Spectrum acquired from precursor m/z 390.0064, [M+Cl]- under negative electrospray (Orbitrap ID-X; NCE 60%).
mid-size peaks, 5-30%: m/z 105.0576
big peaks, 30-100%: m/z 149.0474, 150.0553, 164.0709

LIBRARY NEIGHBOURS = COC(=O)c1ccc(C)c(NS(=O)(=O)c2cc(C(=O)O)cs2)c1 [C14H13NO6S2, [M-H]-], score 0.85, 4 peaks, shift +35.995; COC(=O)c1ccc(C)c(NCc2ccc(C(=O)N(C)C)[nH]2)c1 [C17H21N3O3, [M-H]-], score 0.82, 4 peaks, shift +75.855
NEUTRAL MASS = 355.0378
FORMULA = C16H15Cl2NO4
RDBE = 9
SMILES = COC(=O)C1=C(C)NC(C)=C(C(=O)O)C1c1cccc(Cl)c1Cl
NAME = 4-(2,3-Dichlorophenyl)-5-(methoxycarbonyl)-2,6-dimethyl-1,4-dihydropyridine-3-carboxylic acid
